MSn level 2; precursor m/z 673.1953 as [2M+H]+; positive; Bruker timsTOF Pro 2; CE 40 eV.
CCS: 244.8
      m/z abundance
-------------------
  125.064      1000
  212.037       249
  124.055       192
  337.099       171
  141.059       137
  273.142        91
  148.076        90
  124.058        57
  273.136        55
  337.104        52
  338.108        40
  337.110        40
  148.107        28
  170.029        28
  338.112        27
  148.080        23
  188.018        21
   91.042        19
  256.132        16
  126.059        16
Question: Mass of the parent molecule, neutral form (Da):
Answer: 336.0944
Question: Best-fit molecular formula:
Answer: C16H17FN2O3S
Question: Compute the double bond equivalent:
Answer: 9
Question: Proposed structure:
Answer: CC(=O)Nc1cc(S(=O)(=O)Nc2ccc(C)c(F)c2)ccc1C
